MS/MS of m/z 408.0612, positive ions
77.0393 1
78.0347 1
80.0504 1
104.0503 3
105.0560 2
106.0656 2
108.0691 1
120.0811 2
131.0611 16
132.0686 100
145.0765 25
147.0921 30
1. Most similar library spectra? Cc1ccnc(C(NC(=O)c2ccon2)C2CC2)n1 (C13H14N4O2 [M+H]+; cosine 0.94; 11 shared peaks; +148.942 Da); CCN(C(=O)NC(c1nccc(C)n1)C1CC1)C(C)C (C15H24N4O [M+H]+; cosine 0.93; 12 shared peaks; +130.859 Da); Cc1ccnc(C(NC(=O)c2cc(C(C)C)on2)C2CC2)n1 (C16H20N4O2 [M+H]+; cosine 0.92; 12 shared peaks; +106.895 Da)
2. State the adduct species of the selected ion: [M+H]+
3. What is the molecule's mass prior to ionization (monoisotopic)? 407.0529
4. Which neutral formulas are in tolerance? C13H7F2N9O5 (+0.3 ppm), C18H18ClN3O2S2 (+2.5 ppm), C13H20Cl2FNO8 (-2.6 ppm), C10H20Cl2N5O6P (+2.7 ppm), C17H7F2N9S (+6.4 ppm); 230 CHNOPSFCl formulas within 10 ppm
5. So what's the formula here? C18H18ClN3O2S2
6. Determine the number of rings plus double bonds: 11
7. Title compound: 5-chloro-N-[cyclopropyl(4-methylpyrimidin-2-yl)methyl]-2-methyl-1-benzothiophene-3-sulfonamide
8. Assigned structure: Cc1ccnc(C(NS(=O)(=O)c2c(C)sc3ccc(Cl)cc23)C2CC2)n1
9. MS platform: Bruker timsTOF Pro 2
10. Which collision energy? 60 eV
11. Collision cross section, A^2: 187.9
